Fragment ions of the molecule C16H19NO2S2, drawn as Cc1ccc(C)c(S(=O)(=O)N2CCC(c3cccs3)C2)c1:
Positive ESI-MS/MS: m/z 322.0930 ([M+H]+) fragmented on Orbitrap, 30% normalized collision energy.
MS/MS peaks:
105.070;0.25 = C8H9+
123.080;0.32
135.026;0.07 = C8H7S+
137.042;1.00 = C8H9S+
152.053;0.15 = C8H10NS+
169.031;0.57 = C8H9O2S+
198.058;0.14 = C9H12NO2S+
